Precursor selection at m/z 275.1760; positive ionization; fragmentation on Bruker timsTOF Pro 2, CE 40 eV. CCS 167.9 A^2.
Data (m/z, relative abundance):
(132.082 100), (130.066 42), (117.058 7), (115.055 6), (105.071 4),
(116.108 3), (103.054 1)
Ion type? [M+H]+
Any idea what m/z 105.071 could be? C8H9+
Chemical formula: C16H22N2O2
How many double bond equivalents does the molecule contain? 7
Proper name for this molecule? N-methyl-N-(oxan-4-yl)-1,2,3,4-tetrahydroisoquinoline-3-carboxamide
What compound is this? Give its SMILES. CN(C(=O)C1Cc2ccccc2CN1)C1CCOCC1
